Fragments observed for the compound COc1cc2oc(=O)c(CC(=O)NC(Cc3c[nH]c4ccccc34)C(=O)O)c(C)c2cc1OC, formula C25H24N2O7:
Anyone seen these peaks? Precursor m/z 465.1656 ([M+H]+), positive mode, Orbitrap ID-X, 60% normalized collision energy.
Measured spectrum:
BEGIN PEAKS
- (161.0599, 6)
- (205.0862, 25)
- (233.0810, 100)
END PEAKS
